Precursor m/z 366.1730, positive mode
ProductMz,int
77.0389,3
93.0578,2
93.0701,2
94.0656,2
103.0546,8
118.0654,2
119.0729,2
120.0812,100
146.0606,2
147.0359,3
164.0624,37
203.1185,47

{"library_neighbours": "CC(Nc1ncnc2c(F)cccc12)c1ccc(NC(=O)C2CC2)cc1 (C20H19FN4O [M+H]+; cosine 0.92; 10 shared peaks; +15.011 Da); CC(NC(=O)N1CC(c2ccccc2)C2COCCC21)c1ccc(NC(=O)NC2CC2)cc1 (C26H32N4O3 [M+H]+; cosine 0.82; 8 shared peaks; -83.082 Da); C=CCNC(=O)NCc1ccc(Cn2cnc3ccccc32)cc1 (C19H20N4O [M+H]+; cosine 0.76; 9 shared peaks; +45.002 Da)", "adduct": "[M+H]+", "neutral_mass": "365.1652", "candidate_formulas": "C20H20FN5O (+1.5 ppm), C17H21F2N5O2 (-1.7 ppm), C16H26ClF2N3O2 (-6.7 ppm); 60 CHNOPSFCl formulas within 10 ppm", "formula": "C20H20FN5O", "diagnostic_ions": "77.0389 = phenyl", "smiles": "C(C)(Nc1ncnc2c(F)cccc12)c1ccc(NC(=O)NC2CC2)cc1", "instrument": "Bruker timsTOF Pro 2", "collision_energy": "stepped 20/40/60 eV", "ccs": "197.9"}
